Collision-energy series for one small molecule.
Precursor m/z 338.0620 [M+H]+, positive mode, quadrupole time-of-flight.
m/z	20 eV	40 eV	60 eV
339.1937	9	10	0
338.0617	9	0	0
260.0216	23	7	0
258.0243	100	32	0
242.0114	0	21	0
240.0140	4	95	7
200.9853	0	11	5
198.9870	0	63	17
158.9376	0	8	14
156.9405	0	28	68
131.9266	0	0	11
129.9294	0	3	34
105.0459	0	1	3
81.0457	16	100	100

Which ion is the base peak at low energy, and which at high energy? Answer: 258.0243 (C9H13BrN3O+) and 81.0457 (C4H5N2+), respectively.
1. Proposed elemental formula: C13H16BrN5O
2. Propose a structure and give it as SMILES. CC(C)c1ncc(Br)c(C(=O)N(C)Cc2c[nH]cn2)n1
